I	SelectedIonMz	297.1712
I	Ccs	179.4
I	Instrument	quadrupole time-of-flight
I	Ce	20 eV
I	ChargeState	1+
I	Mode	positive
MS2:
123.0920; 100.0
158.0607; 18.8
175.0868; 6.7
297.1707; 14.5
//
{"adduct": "[M+H]+", "formula": "C17H20N4O", "smiles": "Cc1c(C(C)NC(=O)c2cn(C)c3ccccc23)cnn1C"}
